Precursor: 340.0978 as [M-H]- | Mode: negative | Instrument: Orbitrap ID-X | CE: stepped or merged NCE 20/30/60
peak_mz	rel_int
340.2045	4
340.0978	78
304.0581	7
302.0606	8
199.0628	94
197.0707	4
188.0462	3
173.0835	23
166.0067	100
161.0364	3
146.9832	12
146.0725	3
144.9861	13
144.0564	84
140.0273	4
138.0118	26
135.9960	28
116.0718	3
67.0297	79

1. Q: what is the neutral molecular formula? C17H16ClN5O
2. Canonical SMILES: O=C(NCc1cccc(Cl)c1)NCc1ccnc(-n2ccnc2)c1
